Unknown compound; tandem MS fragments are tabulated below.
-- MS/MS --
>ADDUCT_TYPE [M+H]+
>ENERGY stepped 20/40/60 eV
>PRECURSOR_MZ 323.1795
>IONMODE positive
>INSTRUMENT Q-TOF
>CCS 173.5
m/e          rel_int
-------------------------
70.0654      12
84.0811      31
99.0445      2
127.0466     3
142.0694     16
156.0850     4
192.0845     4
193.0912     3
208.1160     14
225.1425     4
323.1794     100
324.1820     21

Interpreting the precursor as [M+H]+ gives M = 323.1795 - 1.0073, i.e. 322.1722 Da.
Taking C17H26N2O2S from the 29 candidates at 10 ppm (+2.2 ppm error, RDBE 6).
Main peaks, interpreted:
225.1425 C12H21N2S+, loss of C5H6O2
208.1160 C12H18NS+, loss of C5H9NO2
193.0912 C11H15NS+, loss of C6H12NO2
192.0845 C11H14NS+, loss of C6H13NO2
156.0850 C8H14NS+, loss of C9H13NO2
142.0694 C7H12NS+, loss of C10H15NO2
84.0811 C5H10N+, loss of C12H17NO2S; tetrahydropyridinium (piperidine type)
70.0654 C4H8N+, loss of C13H19NO2S
Annotated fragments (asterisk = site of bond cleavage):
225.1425 *N1CCCCC1c1nc(C(C)(C)C)cs1
208.1160 *CCCCC(*)c1nc(C(C)(C)C)cs1
193.0912 *CCCC(*)c1nc(C(C)(C)C)cs1
192.0845 *CCCC(*)c1nc(C(C)(C)C)cs1
Structure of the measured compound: 2-(4-tert-butyl-1,3-thiazol-2-yl)-1-(oxolane-3-carbonyl)piperidine, C17H26N2O2S, CC(C)(C)c1csc(C2CCCCN2C(=O)C2CCOC2)n1.
